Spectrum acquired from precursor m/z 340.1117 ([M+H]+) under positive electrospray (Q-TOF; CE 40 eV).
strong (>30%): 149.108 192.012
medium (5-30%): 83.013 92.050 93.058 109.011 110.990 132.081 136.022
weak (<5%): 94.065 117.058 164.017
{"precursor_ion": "C18H18N3O2S+", "fragments": "192.012 C9H6NO2S+, 149.108 C9H13N2+, 92.050 C6H6N+", "formula": "C18H17N3O2S", "rdbe": "12", "groups": "amide, pyridine, thiophene", "smiles": "O=C(Cc1coc(-c2cccs2)n1)N(Cc1ccccn1)C1CC1"}
